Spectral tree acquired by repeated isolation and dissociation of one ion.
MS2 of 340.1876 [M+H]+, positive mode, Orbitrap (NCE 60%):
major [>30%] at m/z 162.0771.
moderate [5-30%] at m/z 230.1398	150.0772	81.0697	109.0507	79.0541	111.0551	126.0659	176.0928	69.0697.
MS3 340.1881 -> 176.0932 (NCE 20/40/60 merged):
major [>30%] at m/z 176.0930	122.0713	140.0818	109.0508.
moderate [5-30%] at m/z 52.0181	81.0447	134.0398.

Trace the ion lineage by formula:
C17H22N7O+ -(C9H12N2O)-> C8H10N5+
Q: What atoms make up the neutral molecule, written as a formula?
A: C17H21N7O
Q: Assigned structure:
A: Cc1cc(OCC2CCN(c3cc(C)nc4ncnn34)CC2)ncn1
